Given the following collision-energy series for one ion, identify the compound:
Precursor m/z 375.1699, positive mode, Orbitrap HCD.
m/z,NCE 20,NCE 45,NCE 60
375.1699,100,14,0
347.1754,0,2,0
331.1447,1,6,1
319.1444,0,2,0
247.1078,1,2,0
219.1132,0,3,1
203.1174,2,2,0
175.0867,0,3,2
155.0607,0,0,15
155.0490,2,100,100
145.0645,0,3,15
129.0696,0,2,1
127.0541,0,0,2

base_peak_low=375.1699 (C23H23N2O3+); base_peak_high=155.0490 (C11H7O+)
Ionization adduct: [M+H]+
Formula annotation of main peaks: 155.0607 C10H7N2+; 155.0490 C11H7O+; 145.0645 C10H9O+
Which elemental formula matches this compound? C23H22N2O3
Which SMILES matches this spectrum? COc1cc(NC(=O)c2cccc3ccccc23)ccc1N1CCCCC1=O
